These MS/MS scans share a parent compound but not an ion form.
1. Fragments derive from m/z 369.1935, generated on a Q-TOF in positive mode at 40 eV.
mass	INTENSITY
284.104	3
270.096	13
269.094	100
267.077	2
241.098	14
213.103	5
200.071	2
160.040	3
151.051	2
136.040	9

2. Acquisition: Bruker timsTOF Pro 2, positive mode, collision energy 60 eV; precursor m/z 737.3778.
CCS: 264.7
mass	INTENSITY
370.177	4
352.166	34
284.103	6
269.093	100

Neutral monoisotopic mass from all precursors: 368.1862 from 369.1935 as [M+H]+, 368.1853 from 737.3778 as [2M+H]+.
1. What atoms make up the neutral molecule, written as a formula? C20H24N4O3
2. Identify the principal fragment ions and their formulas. from the [2M+H]+ precursor, 352.166 C20H22N3O3+, 284.103 C15H14N3O3+, 269.093 C15H13N2O3+
3. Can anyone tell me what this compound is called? 1-methyl-N2-[4-methyl-3-(piperidine-1-carbonyl)phenyl]-1H-pyrrole-2,4-dicarboxamide
4. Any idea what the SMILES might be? C(N)(=O)c1cc(C(=O)Nc2ccc(C)c(C(=O)N3CCCCC3)c2)n(C)c1
